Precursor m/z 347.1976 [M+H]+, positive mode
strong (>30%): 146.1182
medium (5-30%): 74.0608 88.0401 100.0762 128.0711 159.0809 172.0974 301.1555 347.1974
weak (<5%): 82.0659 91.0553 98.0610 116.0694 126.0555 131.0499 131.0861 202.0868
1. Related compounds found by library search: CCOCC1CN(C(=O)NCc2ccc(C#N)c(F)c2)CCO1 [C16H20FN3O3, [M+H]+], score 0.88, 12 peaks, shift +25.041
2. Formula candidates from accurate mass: C18H31ClO4 (-2.2 ppm), C11H28ClFN6O3 (+2.2 ppm), C19H26N2O4 (+3.1 ppm); 38 CHNOPSFCl formulas within 10 ppm
3. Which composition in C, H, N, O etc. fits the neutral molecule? C19H26N2O4
4. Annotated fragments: 301.1555 C17H21N2O3+; 172.0974 C8H14NO3+; 159.0809 C11H11O+; 146.1182 C7H16NO2+; 128.0711 C6H10NO2+; 100.0762 C5H10NO+; 88.0401 C3H6NO2+; 74.0608 C3H8NO+
5. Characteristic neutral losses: C2H6O (ethanol) to 301.1555
6. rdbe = 8
7. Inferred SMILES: CCOCC1CN(C(=O)NCCc2c(C)oc3ccccc23)CCO1
8. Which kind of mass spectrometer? Bruker timsTOF Pro 2
9. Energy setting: 20/40/60 eV combined
10. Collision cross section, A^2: 176.0
